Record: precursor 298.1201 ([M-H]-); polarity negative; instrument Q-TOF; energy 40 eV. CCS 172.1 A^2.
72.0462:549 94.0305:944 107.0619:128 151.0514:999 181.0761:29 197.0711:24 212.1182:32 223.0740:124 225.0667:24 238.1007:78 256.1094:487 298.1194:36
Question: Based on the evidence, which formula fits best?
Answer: C16H17N3O3
Question: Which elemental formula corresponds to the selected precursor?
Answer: C16H16N3O3-
Question: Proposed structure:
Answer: CC(=O)N(C)Cc1ccccc1NC(=O)c1cccnc1O
